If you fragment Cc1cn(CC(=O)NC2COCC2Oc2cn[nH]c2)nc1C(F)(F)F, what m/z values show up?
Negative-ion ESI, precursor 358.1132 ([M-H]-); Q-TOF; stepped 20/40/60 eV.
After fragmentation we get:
minor, below 5%: 328.103. intermediate, 5-30%: 82.017, 149.033, 168.078, 189.028, 194.057, 206.055. dominant, above 30% of base peak: 358.114.
